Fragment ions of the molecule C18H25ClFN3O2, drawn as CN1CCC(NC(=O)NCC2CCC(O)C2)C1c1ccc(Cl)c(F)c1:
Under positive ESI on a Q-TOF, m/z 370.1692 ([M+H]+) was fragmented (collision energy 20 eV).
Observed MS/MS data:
229.090 = 100%; 370.170 = 83%; 255.070 = 16%; 212.064 = 9%; 116.107 = 4%
